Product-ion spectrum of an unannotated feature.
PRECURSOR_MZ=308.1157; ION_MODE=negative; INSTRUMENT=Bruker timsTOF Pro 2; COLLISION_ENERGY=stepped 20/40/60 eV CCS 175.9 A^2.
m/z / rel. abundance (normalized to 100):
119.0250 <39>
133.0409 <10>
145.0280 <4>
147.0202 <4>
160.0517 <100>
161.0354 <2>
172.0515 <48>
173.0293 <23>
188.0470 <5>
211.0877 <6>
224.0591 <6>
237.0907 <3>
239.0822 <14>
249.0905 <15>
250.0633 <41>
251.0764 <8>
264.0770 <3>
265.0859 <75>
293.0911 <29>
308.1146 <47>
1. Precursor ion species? [M-H]-
2. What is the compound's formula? C16H15N5O2
3. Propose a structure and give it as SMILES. COc1ccc(NC(=O)c2ccccc2)cc1-n1nnnc1C
4. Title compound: N-[4-methoxy-3-(5-methyl-1H-1,2,3,4-tetrazol-1-yl)phenyl]benzamide
